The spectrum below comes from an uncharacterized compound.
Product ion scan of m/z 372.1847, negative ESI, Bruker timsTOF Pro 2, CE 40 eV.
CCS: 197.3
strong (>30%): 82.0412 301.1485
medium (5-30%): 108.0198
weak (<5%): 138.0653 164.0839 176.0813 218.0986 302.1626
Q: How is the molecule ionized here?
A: [M-H]-
Q: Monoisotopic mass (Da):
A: 373.1914
Q: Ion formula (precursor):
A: C19H23FN5O2-
Q: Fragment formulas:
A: 301.1485 C16H18FN4O-; 108.0198 C4H2N3O-; 82.0412 C3H4N3-
Q: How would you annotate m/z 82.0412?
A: C3H4N3-
Q: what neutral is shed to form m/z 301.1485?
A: C3H5NO
Q: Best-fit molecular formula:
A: C19H24FN5O2
Q: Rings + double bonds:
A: 10
Q: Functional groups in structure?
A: amide; tertiary amine; benzene ring; piperidine; pyrazole; aryl fluoride
Q: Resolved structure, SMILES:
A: NC(=O)CCn1ccc(NC(=O)C2CCCN(Cc3cccc(F)c3)C2)n1
Q: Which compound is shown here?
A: N-[1-(2-carbamoylethyl)-1H-pyrazol-3-yl]-1-[(3-fluorophenyl)methyl]piperidine-3-carboxamide
